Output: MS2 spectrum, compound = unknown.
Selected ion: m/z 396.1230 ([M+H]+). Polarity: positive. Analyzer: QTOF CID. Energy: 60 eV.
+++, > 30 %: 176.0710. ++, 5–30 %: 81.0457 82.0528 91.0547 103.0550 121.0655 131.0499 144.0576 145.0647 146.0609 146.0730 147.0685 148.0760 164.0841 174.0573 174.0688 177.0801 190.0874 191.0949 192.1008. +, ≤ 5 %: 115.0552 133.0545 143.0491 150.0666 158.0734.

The [M+H]+ assignment implies a neutral mass of 396.1230 - 1.0073 = 395.1157 Da.
Formula: C17H21N3O6S, +1.6 ppm, RDBE 9 (one of 149 candidates at 10 ppm).
Product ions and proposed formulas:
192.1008 C11H14NO2+, loss of C6H8N2O4S
191.0949 C11H13NO2+, loss of C6H9N2O4S
190.0874 C11H12NO2+, loss of C6H10N2O4S
176.0710 C10H10NO2+, loss of C7H12N2O4S
174.0688 C6H12N3OS+, loss of C11H10O5
145.0647 C10H9O+, loss of C7H13N3O5S
131.0499 C9H7O+, loss of C8H15N3O5S
82.0528 C4H6N2+, loss of C13H16NO6S
81.0457 C4H5N2+, loss of C13H17NO6S
Parts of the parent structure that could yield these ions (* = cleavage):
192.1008 *C1c2cc(OC)c(OC)cc2CCN1*
191.0949 *C1c2cc(OC)c(OC)cc2CCN1*
190.0874 *C1c2cc(OC)c(OC)cc2CCN1*
82.0528 *c1ccnn1C
Conclusion: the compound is COc1cc2c(cc1OC)C(CC(=O)O)N(S(=O)(=O)c1ccnn1C)CC2, formula C17H21N3O6S.
